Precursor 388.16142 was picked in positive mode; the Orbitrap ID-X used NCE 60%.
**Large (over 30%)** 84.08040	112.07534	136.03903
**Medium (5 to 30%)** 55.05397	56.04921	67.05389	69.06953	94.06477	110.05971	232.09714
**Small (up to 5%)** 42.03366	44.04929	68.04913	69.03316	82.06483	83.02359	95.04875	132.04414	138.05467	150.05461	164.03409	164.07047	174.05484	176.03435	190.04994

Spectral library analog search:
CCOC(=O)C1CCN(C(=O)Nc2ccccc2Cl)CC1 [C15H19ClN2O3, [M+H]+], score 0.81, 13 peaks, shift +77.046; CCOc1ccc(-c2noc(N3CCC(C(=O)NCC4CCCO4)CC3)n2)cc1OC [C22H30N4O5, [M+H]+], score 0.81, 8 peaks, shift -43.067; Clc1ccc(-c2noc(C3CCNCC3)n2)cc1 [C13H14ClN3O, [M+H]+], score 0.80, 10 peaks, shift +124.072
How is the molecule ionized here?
[M+H]+
So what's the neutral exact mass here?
387.1543
Candidate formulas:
C18H21N5O5 (-0.3 ppm), C12H27Cl2N7O3 (-2.8 ppm), C20H31Cl2NS (-3.3 ppm); 43 CHNOPSFCl formulas within 5 ppm
Identify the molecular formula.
C18H21N5O5
Write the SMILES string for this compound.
c1cc(NC(=O)C2CCN(C(=O)NCc3nc(C)no3)CC2)cc2c1OCO2
